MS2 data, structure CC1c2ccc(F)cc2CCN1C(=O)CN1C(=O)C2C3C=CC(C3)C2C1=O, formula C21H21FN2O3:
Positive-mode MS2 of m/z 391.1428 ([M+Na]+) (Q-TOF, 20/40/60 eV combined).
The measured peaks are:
m/z|intensità
116.051|12
117.046|3
142.054|3
143.061|17
171.056|95
325.096|100
329.140|9
391.143|57
